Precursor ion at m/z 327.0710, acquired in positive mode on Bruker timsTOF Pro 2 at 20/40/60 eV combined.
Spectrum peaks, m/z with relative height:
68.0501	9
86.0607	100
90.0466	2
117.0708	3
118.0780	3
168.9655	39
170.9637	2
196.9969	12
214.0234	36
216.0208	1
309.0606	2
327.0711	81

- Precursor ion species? [M+H]+
- Formula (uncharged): C14H19BrN2O2
- Which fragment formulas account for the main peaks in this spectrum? 214.0234 C9H13BrN+, 196.9969 C9H10Br+, 168.9655 C7H6Br+, 86.0607 C4H8NO+, 68.0501 C4H6N+
- Rings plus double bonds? 6
- Top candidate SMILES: CC(Cc1cccc(Br)c1)NC(=O)C1CC(O)CN1
